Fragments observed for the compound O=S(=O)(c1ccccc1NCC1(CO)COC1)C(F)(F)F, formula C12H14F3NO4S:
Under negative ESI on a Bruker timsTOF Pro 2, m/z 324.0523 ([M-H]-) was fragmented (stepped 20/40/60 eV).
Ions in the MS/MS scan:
324.053 | 100 C12H13F3NO4S-
132.958 | 15 CF3O2S-
184.007 | 11
225.047 | 9 C10H11NO3S-
82.961 | 8
177.026 | 7
150.003 | 7
224.000 | 6 C7H5F3NO2S-
254.049 | 6 C11H12NO4S-
159.014 | 5
68.997 | 5 CF3-
123.015 | 4 C6H5NS-
107.038 | 4
155.005 | 3 C6H5NO2S-
130.067 | 3 C9H8N-
158.007 | 3
207.036 | 2 C10H9NO2S-
139.010 | 2 C6H5NOS-
Ion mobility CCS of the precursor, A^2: 159.9
